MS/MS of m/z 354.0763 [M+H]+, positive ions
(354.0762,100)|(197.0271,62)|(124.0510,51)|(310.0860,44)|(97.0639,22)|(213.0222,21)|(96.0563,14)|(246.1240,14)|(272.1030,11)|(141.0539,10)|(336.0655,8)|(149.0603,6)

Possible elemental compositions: C14H15N3O6S (+2.5 ppm), C7H19Cl2FN7O2P (-2.5 ppm), C9H17Cl2N9S (-4.1 ppm), C11H12F4N5O2P (+7.2 ppm); 120 CHNOPSFCl formulas within 10 ppm
State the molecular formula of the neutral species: C14H15N3O6S
SMILES: Cn1ncc(NS(=O)(=O)c2cccc3c2OCCCO3)c1C(=O)O
MS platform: Bruker timsTOF Pro 2
Which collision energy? 20 eV
CCS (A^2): 178.8
